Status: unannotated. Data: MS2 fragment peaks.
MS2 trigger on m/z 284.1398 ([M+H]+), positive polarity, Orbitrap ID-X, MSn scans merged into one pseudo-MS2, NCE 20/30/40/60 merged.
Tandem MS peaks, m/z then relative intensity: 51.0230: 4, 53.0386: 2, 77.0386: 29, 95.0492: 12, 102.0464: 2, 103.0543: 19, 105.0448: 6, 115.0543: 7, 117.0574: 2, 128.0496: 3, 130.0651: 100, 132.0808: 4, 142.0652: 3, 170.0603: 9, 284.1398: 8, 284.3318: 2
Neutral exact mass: 283.1321. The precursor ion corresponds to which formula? C16H18N3O2+. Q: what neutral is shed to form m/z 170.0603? C5H10N2O. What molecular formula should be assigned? C16H17N3O2. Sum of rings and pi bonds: 10. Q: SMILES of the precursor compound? O=C1NC(Cc2c[nH]c3ccccc23)C(=O)N2CCCC12.
